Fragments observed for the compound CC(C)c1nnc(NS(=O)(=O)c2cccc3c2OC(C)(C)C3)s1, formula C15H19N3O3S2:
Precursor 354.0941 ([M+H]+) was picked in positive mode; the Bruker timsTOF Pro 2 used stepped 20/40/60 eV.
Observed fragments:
77.039 2 C6H5+
91.055 21 C7H7+
103.055 3 C8H7+
104.063 3 C8H8+
107.050 4 C7H7O+
115.055 2 C9H7+
117.071 6 C9H9+
119.086 19 C9H11+
129.070 2 C10H9+
131.050 9 C9H7O+
132.058 6
135.082 2 C9H11O+
144.060 42 C5H10N3S+
146.074 8
147.081 10 C10H11O+
163.076 4
168.996 3 C7H5O3S+
193.033 7 C10H9O2S+
211.043 37 C10H11O3S+
354.094 100 C15H20N3O3S2+
